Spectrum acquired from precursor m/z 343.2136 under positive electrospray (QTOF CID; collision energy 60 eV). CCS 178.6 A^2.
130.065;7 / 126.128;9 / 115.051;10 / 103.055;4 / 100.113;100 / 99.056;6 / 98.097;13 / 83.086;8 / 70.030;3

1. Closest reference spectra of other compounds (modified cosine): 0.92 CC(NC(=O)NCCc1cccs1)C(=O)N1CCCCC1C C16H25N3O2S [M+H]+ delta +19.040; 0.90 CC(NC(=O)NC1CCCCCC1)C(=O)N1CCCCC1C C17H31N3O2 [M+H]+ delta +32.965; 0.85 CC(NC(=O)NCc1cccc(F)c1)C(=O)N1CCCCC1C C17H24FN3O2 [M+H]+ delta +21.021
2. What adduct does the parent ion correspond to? [M+H]+
3. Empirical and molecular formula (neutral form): C19H26N4O2
4. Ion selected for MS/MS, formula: C19H27N4O2+
5. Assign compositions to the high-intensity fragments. 130.065 C9H8N+; 126.128 C8H16N+; 115.051 C4H7N2O2+; 103.055 C8H7+; 100.113 C6H14N+; 99.056 C4H7N2O+; 98.097 C6H12N+; 83.086 C6H11+
6. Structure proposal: CC(NC(=O)NCCc1cccc(C#N)c1)C(=O)N1CCCCC1C
